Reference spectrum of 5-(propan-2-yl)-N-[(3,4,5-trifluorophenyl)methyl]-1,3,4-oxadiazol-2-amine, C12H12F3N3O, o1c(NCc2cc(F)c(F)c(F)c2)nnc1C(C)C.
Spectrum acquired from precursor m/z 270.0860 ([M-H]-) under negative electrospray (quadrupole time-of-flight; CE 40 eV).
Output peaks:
{"masses": [111.005,125.059,131.012,156.007,185.034], "heights": [215,85,1000,465,233], "ion": ["C6HF2-","","C6H2F3-","",""]}
CCS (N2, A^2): 161.1
